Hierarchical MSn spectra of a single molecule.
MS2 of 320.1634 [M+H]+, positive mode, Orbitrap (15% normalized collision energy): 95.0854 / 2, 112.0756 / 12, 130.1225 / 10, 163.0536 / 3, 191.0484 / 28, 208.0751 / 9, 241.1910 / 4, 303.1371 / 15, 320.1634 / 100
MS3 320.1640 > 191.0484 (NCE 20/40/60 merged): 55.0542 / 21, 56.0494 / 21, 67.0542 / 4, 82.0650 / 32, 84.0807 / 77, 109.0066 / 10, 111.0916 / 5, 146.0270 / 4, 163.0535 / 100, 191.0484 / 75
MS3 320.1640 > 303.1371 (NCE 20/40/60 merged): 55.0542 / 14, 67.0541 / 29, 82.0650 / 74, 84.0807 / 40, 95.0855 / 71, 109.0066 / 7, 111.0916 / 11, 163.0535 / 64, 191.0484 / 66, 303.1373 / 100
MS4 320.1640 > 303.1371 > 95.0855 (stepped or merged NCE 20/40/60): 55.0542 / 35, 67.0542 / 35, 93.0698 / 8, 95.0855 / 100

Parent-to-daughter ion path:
C13H26N3O4S+ -(C7H15NO)-> C6H11N2O3S+
C13H26N3O4S+ -(H3N)-> C13H23N2O4S+ -(C6H12N2O4S)-> C7H11+
From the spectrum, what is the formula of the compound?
C13H25N3O4S
Propose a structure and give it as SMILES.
NS(=O)(=O)N1CCC(C(=O)NC2CCC(CO)CC2)CC1
